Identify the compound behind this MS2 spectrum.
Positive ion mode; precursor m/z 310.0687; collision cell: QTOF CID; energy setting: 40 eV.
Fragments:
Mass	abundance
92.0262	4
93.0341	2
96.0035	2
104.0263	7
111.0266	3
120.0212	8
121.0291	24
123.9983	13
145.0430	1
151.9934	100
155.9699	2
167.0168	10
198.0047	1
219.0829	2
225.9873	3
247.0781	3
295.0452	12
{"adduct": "[M+H]+", "formula": "C13H15N3O2S2", "smiles": "CC(C)c1nsc(NC(=O)c2ccc(S(C)=O)cc2)n1"}
